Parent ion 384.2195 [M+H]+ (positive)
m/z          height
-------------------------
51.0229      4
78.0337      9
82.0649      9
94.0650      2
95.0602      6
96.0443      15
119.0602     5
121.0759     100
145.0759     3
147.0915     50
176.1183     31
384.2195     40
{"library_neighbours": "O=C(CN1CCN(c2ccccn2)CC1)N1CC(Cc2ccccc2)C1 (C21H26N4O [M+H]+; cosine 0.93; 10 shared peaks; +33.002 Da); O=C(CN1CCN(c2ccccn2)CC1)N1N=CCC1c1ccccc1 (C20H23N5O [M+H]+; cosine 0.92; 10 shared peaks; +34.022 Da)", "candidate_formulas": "C21H26FN5O (+0.2 ppm), C13H28ClF2N9 (-0.5 ppm), C13H33N7O2S2 (-3.9 ppm), C17H35Cl2N3O2 (+4.2 ppm); 23 CHNOPSFCl formulas within 5 ppm", "formula": "C21H26FN5O", "rdbe": "11", "smiles": "CN1CCCN(C(=O)CN2CCN(c3ccccn3)CC2)c2ccc(F)cc21", "instrument": "Orbitrap ID-X, MSn scans merged into one pseudo-MS2", "collision_energy": "merged NCE 20/30/40/45/60"}
